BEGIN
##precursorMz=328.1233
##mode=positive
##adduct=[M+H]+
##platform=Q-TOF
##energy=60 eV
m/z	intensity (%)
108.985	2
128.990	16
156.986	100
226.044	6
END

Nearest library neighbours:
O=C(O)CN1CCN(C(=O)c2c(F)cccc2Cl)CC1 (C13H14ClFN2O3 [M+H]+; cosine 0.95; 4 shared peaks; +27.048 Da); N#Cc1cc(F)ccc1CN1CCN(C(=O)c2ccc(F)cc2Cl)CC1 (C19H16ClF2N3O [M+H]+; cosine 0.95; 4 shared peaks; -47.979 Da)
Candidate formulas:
C11H12F3N9 (-2.3 ppm), C15H19ClFN3O2 (+3.2 ppm), C12H17N5O6 (-5.7 ppm), C13H27ClNO2PS (-8.7 ppm), C9H22N5O4PS (+9.2 ppm); 50 CHNOPSFCl formulas within 10 ppm
Which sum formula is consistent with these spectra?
C15H19ClFN3O2
Major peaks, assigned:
226.044 C11H10ClFNO+, 156.986 C7H3ClFO+, 128.990 C6H3ClF+
Anyone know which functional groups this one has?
amide; tertiary amine; benzene ring; piperazine; aryl fluoride; aryl chloride
Which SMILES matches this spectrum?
NC(=O)C(C)(C)N1CCN(C(=O)c2c(F)cccc2Cl)CC1
